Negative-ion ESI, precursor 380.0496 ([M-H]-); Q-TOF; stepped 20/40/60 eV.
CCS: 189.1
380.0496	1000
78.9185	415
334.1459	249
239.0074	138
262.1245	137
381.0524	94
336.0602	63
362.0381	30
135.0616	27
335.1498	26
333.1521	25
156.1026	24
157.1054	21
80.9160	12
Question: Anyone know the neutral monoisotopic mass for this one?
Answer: 381.0576
Question: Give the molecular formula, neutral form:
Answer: C17H20BrNO4
Question: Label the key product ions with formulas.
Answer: 362.0381 C17H17BrNO3-, 336.0602 C16H19BrNO2-, 239.0074 C11H12BrO-, 78.9185 Br-
Question: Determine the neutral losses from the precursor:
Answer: H2O (water) to 362.0381; CO2 (carbon dioxide) to 336.0602
Question: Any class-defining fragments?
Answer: 78.9185 = bromide
Question: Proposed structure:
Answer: O=C(O)C1CC1C(=O)NCC1(c2ccc(Br)cc2)CCOCC1
